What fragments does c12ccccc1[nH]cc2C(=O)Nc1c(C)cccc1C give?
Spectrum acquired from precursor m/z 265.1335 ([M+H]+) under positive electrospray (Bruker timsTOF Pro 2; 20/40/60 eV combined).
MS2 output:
intense (over 30%):
116.050 [C8H6N+] 122.097 [C8H12N+] 144.045 [C9H6NO+] 265.134 [C17H17N2O+]
moderate (5 to 30%):
89.039 [C7H5+] 106.066 [C7H8N+] 107.074 [C7H9N+] 118.066 [C8H8N+]
faint (up to 5%):
105.070 [C8H9+]
CCS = 160.9
